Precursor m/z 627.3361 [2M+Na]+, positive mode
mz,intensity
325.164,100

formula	C16H22N4O2
fragments	325.164 C16H22N4NaO2+
instrument	Bruker timsTOF Pro 2
collision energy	stepped 20/40/60 eV
ccs	235.2
